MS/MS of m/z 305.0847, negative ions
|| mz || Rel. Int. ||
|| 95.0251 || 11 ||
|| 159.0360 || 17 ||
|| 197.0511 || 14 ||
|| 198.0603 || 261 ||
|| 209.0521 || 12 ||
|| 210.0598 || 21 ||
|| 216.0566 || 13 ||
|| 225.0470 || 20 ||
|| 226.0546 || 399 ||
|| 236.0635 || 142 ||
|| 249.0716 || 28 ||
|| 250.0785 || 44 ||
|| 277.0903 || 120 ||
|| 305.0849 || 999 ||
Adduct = [M-H]-
Formula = C17H11FN4O
Neutral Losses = CO (carbon monoxide) to 277.0903
Smiles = Fc1ccc2nc(-c3ccc(Oc4cnccn4)cc3)[nH]c2c1
Instrument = Bruker timsTOF Pro 2
Collision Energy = stepped 20/40/60 eV
Ccs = 240.7
